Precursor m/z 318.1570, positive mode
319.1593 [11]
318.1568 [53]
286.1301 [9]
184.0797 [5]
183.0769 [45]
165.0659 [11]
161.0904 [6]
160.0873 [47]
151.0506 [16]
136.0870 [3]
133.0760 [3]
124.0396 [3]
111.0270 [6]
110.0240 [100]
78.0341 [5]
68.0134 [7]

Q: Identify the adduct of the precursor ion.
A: [M+H]+
Q: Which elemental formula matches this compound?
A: C15H19N5O3
Q: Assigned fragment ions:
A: 286.1301 C14H16N5O2+; 183.0769 C8H11N2O3+; 165.0659 C8H9N2O2+; 160.0873 C9H10N3+; 151.0506 C7H7N2O2+; 110.0240 C5H4NO2+; 78.0341 C5H4N+; 68.0134 C3H2NO+
Q: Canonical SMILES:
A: COC1CC(c2nc(C3CC3)n[nH]2)N(C(=O)c2ncoc2C)C1
Q: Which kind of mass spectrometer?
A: Bruker timsTOF Pro 2
Q: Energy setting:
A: 20/40/60 eV combined
Q: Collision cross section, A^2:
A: 174.3
